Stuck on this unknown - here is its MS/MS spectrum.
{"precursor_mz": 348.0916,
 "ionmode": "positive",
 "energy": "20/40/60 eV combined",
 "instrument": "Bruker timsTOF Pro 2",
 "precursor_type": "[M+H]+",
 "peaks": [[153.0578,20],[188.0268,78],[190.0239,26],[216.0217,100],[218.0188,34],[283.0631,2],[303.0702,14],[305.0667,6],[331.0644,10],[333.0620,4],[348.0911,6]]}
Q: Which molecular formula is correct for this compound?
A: C17H15ClFN3O2
Q: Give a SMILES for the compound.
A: N1(C(=O)c2cc(-c3ccccn3)ccc2Cl)CC(F)CC1C(N)=O
